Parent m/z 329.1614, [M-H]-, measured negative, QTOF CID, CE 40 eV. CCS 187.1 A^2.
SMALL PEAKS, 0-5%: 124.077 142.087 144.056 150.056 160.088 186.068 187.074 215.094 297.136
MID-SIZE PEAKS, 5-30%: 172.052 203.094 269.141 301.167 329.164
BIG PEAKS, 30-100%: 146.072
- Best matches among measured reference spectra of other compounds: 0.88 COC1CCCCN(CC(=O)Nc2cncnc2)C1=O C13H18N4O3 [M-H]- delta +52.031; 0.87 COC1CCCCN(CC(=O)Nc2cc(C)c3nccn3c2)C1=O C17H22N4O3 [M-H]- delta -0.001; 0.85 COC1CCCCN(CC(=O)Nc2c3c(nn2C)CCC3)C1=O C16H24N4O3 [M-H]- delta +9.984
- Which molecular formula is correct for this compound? C17H22N4O3
- Fragment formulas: 301.167 C16H21N4O2-; 269.141 C15H17N4O-; 203.094 C10H11N4O-; 172.052 C9H6N3O-; 146.072 C8H8N3-
- Substructures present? amide, lactam, methoxy, pyridine, imidazole
- What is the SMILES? COC1CCCCN(CC(=O)Nc2ccc3nc(C)cn3c2)C1=O
- Known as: 2-(3-methoxy-2-oxoazepan-1-yl)-N-{2-methylimidazo[1,2-a]pyridin-6-yl}acetamide
